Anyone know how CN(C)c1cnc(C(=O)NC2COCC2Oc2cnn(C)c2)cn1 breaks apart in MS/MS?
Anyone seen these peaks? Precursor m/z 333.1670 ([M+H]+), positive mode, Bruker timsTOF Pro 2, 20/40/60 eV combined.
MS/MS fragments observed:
(150.0669 1000) <C7H8N3O+>
(95.0609 620) <C5H7N2+>
(333.1677 202) <C15H21N6O3+>
(80.0377 188) <C4H4N2+>
(122.0718 147) <C6H8N3+>
(315.1571 23) <C15H19N6O2+>
